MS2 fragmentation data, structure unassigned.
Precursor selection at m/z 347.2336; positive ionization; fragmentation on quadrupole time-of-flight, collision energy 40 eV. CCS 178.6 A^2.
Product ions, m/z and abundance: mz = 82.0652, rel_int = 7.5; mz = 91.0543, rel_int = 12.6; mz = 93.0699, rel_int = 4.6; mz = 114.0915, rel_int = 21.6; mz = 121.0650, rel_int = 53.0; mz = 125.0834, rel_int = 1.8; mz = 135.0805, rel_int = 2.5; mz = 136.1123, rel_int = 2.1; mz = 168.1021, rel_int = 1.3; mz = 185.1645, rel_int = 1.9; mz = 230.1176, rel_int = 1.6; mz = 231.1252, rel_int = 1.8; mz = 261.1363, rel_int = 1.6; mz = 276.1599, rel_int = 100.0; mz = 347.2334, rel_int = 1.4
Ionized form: [M+H]+
Which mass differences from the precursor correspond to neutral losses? C4H9N (pyrrolidine) to 276.1599
Which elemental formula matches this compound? C20H30N2O3
Compound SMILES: C1(CN2CCCC2)CC(OC)CN1C(=O)CCc1ccccc1OC
